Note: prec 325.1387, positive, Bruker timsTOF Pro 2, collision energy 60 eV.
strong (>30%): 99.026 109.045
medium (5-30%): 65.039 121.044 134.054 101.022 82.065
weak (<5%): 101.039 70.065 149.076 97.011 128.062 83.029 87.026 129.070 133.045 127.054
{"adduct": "[M+H]+", "candidate_formulas": "C24H17F (0.0 ppm), C9H21N6O5P (+1.0 ppm), C16H21FN2O2S (+2.0 ppm); 50 CHNOPSFCl formulas within 10 ppm", "formula": "C16H21FN2O2S", "fragments": "134.054 C9H7F+, 121.044 C8H6F+, 109.045 C7H6F+, 101.039 C8H5+, 99.026 C5H7S+, 82.065 C5H8N+, 70.065 C4H8N+, 65.039 C5H5+", "rdbe": "7", "groups": "alcohol, urea, thioether, benzene ring, aryl fluoride", "smiles": "O=C(NCC1(O)CCSC1)NCC1(c2ccccc2F)CC1", "name": "3-{[1-(2-fluorophenyl)cyclopropyl]methyl}-1-[(3-hydroxythiolan-3-yl)methyl]urea"}
